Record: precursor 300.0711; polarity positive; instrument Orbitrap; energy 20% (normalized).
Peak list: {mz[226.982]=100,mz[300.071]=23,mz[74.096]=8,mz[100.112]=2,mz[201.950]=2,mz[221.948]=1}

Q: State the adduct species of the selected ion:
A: [M+H]+
Q: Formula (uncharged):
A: C12H18BrN3O
Q: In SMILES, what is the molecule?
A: c1nc(C(=O)NCCN(CC)CC)ccc1Br
